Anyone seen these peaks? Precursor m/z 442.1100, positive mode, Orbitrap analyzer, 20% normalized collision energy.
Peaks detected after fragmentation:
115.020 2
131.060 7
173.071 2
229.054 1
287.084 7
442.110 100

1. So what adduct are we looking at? [M+H]+
2. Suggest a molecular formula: C21H20ClN5O2S
3. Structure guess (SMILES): c1(C)cc(C)cc(Cl)c1OCC(=O)NCc1ccc(-c2nn3c(C)nnc3s2)cc1
